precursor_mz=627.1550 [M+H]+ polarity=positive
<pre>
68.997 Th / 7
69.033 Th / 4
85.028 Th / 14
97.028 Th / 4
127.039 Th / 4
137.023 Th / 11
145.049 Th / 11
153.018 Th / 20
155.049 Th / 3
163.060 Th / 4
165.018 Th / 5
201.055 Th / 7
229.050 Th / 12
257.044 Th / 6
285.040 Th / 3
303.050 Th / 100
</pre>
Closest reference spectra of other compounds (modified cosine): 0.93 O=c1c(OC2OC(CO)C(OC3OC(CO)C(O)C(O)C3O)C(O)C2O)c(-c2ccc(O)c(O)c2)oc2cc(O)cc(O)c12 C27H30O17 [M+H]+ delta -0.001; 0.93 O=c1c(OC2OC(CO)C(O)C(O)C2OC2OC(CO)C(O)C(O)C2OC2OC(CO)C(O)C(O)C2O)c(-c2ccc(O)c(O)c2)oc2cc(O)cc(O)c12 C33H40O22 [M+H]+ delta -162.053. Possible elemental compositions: C29H27FN4O9S (-0.9 ppm), C27H30O17 (-0.9 ppm), C30H31N2O9PS (-1.7 ppm); 568 CHNOPSFCl formulas within 5 ppm. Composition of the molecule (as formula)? C27H30O17. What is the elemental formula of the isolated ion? C27H31O17+. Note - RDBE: 13. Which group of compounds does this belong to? Phenylpropanoids and polyketides / Flavonoids. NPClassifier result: Shikimates and Phenylpropanoids; Flavonoids. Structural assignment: O=c1c(OC2OC(COC3OC(CO)C(O)C(O)C3O)C(O)C(O)C2O)c(-c2ccc(O)c(O)c2)oc2cc(O)cc(O)c12. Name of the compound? Quercetin 3-gentiobioside. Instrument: Orbitrap ID-X, MSn scans merged into one pseudo-MS2. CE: stepped or merged NCE 15/20/40/60.
